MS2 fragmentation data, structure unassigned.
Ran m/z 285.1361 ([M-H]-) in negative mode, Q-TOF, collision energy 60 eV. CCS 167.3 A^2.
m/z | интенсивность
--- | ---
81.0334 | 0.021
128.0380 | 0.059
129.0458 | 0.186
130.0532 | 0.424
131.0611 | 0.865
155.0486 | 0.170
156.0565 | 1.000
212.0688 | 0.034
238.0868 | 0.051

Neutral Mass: 286.1430
Precursor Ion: C15H17N4O2-
Fragments: 156.0565 C9H6N3-; 131.0611 C8H7N2-; 130.0532 C8H6N2-; 129.0458 C8H5N2-; 128.0380 C8H4N2-
Formula: C15H18N4O2
Rdbe: 9
Groups: amide; benzene ring; piperidine; pyrazole
Smiles: O=C(c1cc(C)cc2c[nH]nc12)N1CCCCC1C(N)=O
Name: 1-(5-methyl-2H-indazole-7-carbonyl)piperidine-2-carboxamide
